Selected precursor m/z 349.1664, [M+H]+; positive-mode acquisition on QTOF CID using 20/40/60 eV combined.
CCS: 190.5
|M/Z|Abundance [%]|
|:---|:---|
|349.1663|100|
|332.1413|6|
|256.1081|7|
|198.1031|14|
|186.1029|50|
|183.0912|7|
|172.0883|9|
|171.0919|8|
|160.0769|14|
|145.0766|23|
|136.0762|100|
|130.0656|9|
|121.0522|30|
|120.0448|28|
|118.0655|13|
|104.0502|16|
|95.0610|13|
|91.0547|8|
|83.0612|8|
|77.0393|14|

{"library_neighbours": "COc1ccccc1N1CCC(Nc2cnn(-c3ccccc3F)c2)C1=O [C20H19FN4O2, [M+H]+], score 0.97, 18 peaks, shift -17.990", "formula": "C20H20N4O2", "fragments": "186.1029 C11H12N3+, 145.0766 C9H9N2+, 136.0762 C8H10NO+, 120.0448 C7H6NO+, 104.0502 C7H6N+", "diagnostic_ions": "77.0393 = phenyl", "groups": "lactam; methoxy; benzene ring; pyrazole", "smiles": "COc1ccccc1N1CCC(Nc2cnn(-c3ccccc3)c2)C1=O", "name": "1-(2-methoxyphenyl)-3-[(1-phenyl-1H-pyrazol-4-yl)amino]pyrrolidin-2-one"}
